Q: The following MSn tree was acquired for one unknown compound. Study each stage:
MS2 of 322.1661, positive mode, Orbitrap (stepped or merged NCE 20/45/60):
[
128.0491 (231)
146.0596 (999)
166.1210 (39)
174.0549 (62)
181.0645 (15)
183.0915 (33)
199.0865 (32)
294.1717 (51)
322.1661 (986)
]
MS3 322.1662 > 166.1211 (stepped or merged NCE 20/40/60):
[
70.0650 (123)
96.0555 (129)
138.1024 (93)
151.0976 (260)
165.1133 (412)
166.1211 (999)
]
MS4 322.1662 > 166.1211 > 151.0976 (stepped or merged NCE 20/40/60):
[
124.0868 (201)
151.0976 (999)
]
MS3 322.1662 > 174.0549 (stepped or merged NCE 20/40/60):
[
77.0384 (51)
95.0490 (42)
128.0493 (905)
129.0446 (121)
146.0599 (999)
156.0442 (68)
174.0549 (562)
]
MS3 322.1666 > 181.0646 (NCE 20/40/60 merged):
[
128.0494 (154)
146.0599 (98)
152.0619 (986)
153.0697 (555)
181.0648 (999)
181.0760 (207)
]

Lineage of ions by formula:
C18H20N5O+ -(C10H6NO)-> C8H14N4+ -(CH3)-> C7H11N4+
ADDUCT: [M+H]+
FORMULA: C18H19N5O
SMILES: CC(C)c1nnc2n1CCN(C(=O)c1ccc3ccccc3n1)C2
NAME: 2-[3-(PROPAN-2-YL)-5H,6H,7H,8H-[1,2,4]TRIAZOLO[4,3-A]PYRAZINE-7-CARBONYL]QUINOLINE
